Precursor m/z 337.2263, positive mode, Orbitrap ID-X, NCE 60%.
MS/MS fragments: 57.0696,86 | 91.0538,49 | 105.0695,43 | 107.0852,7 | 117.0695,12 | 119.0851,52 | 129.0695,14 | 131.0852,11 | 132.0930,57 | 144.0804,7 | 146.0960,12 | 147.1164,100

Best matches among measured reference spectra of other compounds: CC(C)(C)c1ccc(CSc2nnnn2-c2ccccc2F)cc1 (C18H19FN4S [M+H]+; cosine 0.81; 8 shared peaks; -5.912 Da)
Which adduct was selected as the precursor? [M+H]+
Formulas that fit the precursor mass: C17H28F4N2 (+0.5 ppm), C15H25FN8 (+1.2 ppm), C22H28N2O (-3.4 ppm), C14H30ClFN6 (-4.2 ppm); 8 CHNOPSFCl formulas within 5 ppm
Identify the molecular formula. C22H28N2O
Major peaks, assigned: 147.1164 C11H15+; 132.0930 C10H12+; 119.0851 C9H11+; 91.0538 C7H7+; 57.0696 C4H9+
What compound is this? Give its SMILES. CC(C=NNC(=O)Cc1ccccc1)Cc1ccc(C(C)(C)C)cc1
